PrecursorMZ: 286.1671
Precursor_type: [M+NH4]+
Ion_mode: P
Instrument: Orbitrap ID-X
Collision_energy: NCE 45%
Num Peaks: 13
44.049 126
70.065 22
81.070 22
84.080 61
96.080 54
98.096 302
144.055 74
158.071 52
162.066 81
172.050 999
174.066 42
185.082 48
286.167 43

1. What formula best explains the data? C15H16N4O
2. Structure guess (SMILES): o1nc(CCn2cnc3ccccc32)nc1C1CCC1
